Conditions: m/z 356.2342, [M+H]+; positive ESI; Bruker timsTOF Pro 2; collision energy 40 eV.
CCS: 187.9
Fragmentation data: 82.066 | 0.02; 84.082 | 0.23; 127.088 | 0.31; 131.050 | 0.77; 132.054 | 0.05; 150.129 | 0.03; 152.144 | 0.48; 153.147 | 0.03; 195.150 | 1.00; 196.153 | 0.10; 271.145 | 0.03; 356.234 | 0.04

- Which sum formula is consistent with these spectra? C21H29N3O2
- Which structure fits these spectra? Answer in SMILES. CN(Cc1cc2ccccc2o1)C(=O)NC1CCN(C2CCCC2)CC1
